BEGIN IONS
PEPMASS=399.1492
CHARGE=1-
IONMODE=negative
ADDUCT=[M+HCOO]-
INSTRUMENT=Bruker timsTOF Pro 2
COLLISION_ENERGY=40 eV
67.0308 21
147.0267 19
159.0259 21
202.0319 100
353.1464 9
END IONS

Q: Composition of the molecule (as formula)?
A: C19H22N4OS
Q: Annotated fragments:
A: 353.1464 C19H21N4OS-; 202.0319 C11H8NOS-; 159.0259 C10H7S-; 147.0267 C9H7S-; 67.0308 C3H3N2-
Q: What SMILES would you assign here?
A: O=C(NCCc1csc2ccccc12)N1CCC(n2ccnc2)CC1
